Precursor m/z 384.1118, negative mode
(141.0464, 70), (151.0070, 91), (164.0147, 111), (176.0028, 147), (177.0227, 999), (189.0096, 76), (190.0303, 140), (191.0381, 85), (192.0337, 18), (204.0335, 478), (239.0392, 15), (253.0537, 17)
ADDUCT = [M-H]-
CANDIDATE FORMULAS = C20H20ClN3O3 (-0.6 ppm), C12H22Cl2FN7O2 (-1.4 ppm), C16H21F2N5S2 (-4.1 ppm), C11H25ClN7O2PS (-6.7 ppm); 121 CHNOPSFCl formulas within 10 ppm
FORMULA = C20H20ClN3O3
FRAGMENTS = 204.0335 C10H7ClN3-, 191.0381 C10H8ClN2-, 177.0227 C9H6ClN2-, 176.0028 C8H3ClN3-, 151.0070 C7H4ClN2-, 141.0464 C9H5N2-
SMILES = C(c1nc2cc(Cl)ccc2n1Cc1ccccc1)N1CCOCC1C(=O)O
INSTRUMENT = Bruker timsTOF Pro 2
COLLISION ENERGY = 60 eV
CCS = 191.1
